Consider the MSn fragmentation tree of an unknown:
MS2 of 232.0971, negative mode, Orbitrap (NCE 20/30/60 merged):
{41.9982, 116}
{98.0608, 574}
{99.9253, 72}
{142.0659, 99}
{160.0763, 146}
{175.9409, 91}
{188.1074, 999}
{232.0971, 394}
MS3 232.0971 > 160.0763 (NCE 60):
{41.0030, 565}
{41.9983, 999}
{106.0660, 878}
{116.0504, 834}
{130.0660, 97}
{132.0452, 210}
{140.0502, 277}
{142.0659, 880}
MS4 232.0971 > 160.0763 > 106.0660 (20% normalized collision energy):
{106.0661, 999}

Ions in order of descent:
C13H14NO3- -(C3H4O2)-> C10H10NO- -(C3H2O)-> C7H8N-
Which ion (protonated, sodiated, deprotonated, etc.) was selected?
[M-H]-
Anyone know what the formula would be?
C13H15NO3
Structure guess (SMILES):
c1cc(C)c(NC(=O)C2CCC2)cc1C(=O)O
